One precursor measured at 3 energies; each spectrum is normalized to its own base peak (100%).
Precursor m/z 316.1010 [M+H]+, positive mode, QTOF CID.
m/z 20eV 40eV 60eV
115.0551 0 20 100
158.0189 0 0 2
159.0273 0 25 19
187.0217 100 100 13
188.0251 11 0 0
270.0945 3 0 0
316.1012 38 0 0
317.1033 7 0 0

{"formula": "C17H17NO3S", "smiles": "CC1(C(=O)O)CCN(C(=O)c2sccc2-c2ccccc2)C1"}
